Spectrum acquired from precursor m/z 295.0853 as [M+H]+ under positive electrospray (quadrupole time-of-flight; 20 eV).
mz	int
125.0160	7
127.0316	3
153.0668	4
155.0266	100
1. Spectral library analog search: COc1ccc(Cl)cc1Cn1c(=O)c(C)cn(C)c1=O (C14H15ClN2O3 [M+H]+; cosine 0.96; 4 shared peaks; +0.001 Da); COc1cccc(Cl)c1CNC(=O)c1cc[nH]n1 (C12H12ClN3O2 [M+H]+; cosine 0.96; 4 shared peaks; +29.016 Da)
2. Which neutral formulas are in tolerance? C14H15ClN2O3 (+3.1 ppm), C9H16Cl2N6O (+6.0 ppm), C9H15FN4O4S (-6.1 ppm), C9H15ClF4N2O2 (+7.5 ppm), C7H12ClFN8O2 (+8.3 ppm); 50 CHNOPSFCl formulas within 10 ppm
3. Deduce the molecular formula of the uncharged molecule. C14H15ClN2O3
4. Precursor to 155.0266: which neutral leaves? C6H8N2O2
5. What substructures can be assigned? amide; methoxy; benzene ring; aryl chloride
6. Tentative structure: c1cc(OC)c(CN(C)C(=O)c2cc(C)no2)cc1Cl
